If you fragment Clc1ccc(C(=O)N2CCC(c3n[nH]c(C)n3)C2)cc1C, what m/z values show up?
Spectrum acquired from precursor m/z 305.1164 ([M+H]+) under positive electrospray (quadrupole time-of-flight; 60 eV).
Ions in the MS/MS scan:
m/z: 125.0159 89.0391 153.0126 99.0002
Abundance: 100 24 22 14
CCS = 173.3
